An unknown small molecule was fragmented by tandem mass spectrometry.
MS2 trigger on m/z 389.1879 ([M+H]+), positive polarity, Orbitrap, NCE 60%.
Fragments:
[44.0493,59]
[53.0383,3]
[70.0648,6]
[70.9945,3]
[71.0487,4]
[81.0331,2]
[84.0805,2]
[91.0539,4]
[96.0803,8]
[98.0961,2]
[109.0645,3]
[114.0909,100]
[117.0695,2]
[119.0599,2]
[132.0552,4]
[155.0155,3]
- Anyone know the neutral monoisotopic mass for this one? 388.1821
- Main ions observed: 114.0909 C6H12NO+; 109.0645 C7H9O+; 96.0803 C6H10N+; 91.0539 C7H7+; 71.0487 C4H7O+; 70.0648 C4H8N+; 44.0493 C2H6N+
- Formula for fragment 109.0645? C7H9O+
- Substructure-indicative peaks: 91.0539 = benzyl/tropylium
- Which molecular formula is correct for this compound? C21H28N2O3S
- Sum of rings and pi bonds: 9
- Identify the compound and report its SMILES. Cc1ccc(S(=O)(=O)NC(CCN2CCC(O)CC2)c2ccccc2)cc1
